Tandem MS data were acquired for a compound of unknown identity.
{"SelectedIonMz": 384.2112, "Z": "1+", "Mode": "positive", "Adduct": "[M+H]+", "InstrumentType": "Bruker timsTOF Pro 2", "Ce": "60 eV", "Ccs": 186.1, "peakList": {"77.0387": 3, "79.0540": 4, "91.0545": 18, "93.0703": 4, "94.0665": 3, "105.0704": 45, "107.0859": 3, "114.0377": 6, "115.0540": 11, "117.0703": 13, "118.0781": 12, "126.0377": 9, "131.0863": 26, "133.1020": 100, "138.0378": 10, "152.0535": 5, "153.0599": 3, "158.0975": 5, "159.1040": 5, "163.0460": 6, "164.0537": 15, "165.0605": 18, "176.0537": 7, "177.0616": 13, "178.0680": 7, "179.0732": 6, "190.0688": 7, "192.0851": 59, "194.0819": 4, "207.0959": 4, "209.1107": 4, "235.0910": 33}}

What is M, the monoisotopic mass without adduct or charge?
383.2031
Precursor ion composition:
C22H30N3OS+
Which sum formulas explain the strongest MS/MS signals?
192.0851 C11H14NS+; 133.1020 C10H13+; 105.0704 C8H9+
What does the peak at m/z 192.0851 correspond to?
C11H14NS+
Mass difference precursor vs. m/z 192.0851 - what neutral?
C11H16N2O
Diagnostic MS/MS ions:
91.0545 = benzyl/tropylium
Top-ranked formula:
C22H29N3OS
Anyone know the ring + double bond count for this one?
10
Notes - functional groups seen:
urea; benzene ring; piperidine; thiazole
Propose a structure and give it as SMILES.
C(C)(NC(=O)N1CCC(c2nc3c(s2)CCC3)CC1)c1ccc(C)c(C)c1
What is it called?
4-{4H,5H,6H-cyclopenta[d][1,3]thiazol-2-yl}-N-[1-(3,4-dimethylphenyl)ethyl]piperidine-1-carboxamide
